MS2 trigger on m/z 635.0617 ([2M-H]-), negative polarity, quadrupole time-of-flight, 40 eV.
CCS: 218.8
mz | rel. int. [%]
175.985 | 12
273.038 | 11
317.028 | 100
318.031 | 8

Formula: C11H14N2O5S2
Fragments: 175.985 C5H6NO2S2-
Groups: carboxylic acid; amide; sulfonamide; pyrrolidine; thiophene
Smiles: Cc1sc(C(=O)N2CCC(C(=O)O)C2)cc1S(N)(=O)=O
